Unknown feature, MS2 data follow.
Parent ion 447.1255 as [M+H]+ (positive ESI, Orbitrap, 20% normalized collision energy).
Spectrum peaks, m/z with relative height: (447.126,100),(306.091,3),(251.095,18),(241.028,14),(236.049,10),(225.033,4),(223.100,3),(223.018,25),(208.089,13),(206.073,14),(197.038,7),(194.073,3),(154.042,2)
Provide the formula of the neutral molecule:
C21H23ClN4O3S
Structure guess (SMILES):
Cc1ccc(Cl)cc1N1CCC(CNC(=O)c2nc(S(C)(=O)=O)n3ccccc23)C1
